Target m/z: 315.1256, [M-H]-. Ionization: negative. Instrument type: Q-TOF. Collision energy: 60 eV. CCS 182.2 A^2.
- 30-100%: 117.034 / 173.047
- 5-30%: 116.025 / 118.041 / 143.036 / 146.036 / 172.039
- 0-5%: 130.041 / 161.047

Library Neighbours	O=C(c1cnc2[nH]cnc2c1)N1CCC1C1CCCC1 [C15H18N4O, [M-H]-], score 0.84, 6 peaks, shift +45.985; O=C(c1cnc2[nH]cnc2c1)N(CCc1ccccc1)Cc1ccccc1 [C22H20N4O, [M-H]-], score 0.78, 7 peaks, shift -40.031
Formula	C19H16N4O
Fragments	173.047 C8H5N4O-; 143.036 C7H3N4-; 118.041 C6H4N3-
Smiles	O=C(NCCc1cccc2ccccc12)c1cnc2[nH]cnc2c1
Name	N-[2-(naphthalen-1-yl)ethyl]-3H-imidazo[4,5-b]pyridine-6-carboxamide
